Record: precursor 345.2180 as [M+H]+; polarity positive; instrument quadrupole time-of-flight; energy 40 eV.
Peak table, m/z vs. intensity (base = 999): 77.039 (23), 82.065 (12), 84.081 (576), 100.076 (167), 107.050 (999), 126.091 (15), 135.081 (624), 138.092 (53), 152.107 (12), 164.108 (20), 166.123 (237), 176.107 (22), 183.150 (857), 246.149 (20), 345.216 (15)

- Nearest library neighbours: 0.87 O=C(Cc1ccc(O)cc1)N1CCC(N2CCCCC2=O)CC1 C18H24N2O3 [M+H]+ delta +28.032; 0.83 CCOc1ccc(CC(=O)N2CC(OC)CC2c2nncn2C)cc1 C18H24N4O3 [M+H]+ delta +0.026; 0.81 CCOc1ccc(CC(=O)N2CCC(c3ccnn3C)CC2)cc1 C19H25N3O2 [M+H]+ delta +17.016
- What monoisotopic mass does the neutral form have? 344.2100
- Composition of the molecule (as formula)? C20H28N2O3
- Write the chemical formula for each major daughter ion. 183.150 C10H19N2O+, 166.123 C10H16NO+, 138.092 C8H12NO+, 135.081 C9H11O+, 107.050 C7H7O+, 100.076 C5H10NO+, 84.081 C5H10N+
- Resolved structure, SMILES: C(=O)(Cc1ccc(OCC)cc1)N1CCC(N2CCCCC2=O)CC1
